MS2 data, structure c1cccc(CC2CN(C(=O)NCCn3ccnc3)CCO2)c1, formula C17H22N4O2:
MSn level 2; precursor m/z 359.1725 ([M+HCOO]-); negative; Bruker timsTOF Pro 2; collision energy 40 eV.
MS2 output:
# high, >30%
84.0453, 91.0550
# mid, 5-30%
146.0978, 176.1062
CCS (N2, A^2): 190.0
